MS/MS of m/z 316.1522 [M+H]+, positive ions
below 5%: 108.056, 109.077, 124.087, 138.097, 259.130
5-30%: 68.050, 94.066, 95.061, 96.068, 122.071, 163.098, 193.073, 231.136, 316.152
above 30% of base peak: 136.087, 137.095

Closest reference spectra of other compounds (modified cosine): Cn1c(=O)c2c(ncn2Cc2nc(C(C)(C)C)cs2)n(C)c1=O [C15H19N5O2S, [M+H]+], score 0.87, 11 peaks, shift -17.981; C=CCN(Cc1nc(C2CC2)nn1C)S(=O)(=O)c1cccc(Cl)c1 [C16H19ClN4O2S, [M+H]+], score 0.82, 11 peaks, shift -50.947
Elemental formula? C14H17N7O2
Which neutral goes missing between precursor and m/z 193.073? C6H9N3
Compound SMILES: c1(C2CC2)nc(Cn2cnc3c2c(=O)n(C)c(=O)n3C)n(C)n1
Which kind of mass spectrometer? Bruker timsTOF Pro 2
CE: 40 eV
Collision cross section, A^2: 172.8
